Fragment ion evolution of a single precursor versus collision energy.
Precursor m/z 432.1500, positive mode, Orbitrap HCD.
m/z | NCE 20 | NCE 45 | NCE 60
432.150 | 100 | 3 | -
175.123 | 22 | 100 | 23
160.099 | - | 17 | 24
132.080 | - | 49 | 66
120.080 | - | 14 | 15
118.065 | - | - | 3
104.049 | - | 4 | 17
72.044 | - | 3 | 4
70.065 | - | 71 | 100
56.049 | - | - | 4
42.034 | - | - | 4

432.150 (C20H20F6N3O+) dominates at low energy and 70.065 (C4H8N+) at high energy.
{"adduct": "[M+H]+", "fragments": "175.123 C11H15N2+, 160.099 C10H12N2+, 132.080 C9H10N+, 120.080 C8H10N+, 104.049 C7H6N+, 70.065 C4H8N+", "formula": "C20H19F6N3O", "smiles": "c1c(NC(=O)CN2CCN(c3ccccc3)CC2)cc(C(F)(F)F)cc1C(F)(F)F"}
